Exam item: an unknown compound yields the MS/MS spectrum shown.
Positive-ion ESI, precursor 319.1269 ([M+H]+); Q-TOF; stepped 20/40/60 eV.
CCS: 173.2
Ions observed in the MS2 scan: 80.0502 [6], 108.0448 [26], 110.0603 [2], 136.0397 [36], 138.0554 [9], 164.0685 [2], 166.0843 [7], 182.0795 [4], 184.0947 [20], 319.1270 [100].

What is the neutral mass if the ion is [M+H]+? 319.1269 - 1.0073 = 318.1196 Da.
Of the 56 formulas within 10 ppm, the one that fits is C14H17F3N2O3 (+1.6 ppm, RDBE 6).
Fragment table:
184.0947 C7H13F3NO+, loss of C7H5NO2
182.0795 C7H11F3NO+, loss of C7H7NO2
166.0843 C7H11F3N+, loss of C7H7NO3
138.0554 C7H8NO2+, loss of C7H10F3NO
136.0397 C7H6NO2+, loss of C7H12F3NO
108.0448 C6H6NO+, loss of C8H12F3NO2
Substructure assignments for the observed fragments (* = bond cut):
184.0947 *N1CCC(CO)(C(F)(F)F)CC1
182.0795 *N1CCC(CO)(C(F)(F)F)CC1
166.0843 *CC1(C(F)(F)F)CCN(*)CC1
138.0554 *C(=O)c1c[nH]c(=O)cc1C
Everything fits Cc1cc(=O)[nH]cc1C(=O)N1CCC(CO)(C(F)(F)F)CC1, a C14H17F3N2O3 molecule.
